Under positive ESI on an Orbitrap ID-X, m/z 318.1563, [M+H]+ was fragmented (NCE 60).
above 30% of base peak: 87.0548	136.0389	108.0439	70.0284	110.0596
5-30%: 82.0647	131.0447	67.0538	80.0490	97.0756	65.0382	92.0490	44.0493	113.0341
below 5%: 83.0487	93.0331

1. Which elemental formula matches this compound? C15H19N5O3
2. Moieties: urea; furan; pyrazole
3. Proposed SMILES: Cc1cc(C)n(C(CNC(=O)N2CCNC2=O)c2ccco2)n1
